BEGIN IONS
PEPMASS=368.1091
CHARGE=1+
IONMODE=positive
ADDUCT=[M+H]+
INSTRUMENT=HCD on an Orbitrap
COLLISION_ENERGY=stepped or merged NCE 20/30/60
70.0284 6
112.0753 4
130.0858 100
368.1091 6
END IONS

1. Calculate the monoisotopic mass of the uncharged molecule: 367.1024
2. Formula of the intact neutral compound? C16H21N3O3S2
3. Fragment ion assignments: 130.0858 C6H12NO2+, 112.0753 C6H10NO+, 70.0284 C3H4NO+
4. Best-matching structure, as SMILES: O=C(CCCSc1nc2sc3c(c2c(=O)[nH]1)CCCC3)NCCO
